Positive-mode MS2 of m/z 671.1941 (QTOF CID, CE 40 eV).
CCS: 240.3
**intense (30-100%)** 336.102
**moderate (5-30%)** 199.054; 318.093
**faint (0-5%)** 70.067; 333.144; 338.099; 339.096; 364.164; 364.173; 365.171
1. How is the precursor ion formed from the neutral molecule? [2M+H]+
2. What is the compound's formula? C15H17N3O4S
3. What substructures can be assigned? carboxylic acid; amide; pyrrolidine; thiazole
4. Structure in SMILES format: Cc1noc(C)c1CC(=O)N1CCCC1c1nc(C(=O)O)cs1
